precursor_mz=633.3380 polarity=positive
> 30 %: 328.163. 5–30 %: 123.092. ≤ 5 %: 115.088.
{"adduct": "[2M+Na]+", "formula": "C16H23N3O3", "fragments": "328.163 C16H23N3NaO3+, 123.092 C7H11N2+", "smiles": "CC(C)Oc1ccccc1CNC(=O)NC1CCCNC1=O", "instrument": "Bruker timsTOF Pro 2", "collision_energy": "40 eV", "ccs": "248.0"}
